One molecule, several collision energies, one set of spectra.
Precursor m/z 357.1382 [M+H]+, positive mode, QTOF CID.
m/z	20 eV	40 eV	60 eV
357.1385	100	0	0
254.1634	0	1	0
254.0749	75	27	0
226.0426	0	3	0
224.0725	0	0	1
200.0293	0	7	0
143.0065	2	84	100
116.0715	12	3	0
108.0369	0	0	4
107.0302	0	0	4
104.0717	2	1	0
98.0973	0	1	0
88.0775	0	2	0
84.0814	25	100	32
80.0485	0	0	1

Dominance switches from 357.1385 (C17H23ClFN2O3+) to 143.0065 (C7H5ClF+) across the collision energy range.
1. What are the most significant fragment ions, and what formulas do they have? 254.0749 C13H14ClFNO+, 143.0065 C7H5ClF+, 116.0715 C5H10NO2+, 84.0814 C5H10N+
2. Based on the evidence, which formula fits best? C17H22ClFN2O3
3. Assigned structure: CCN(CC(=O)O)C1CCN(C(=O)Cc2ccc(F)cc2Cl)CC1
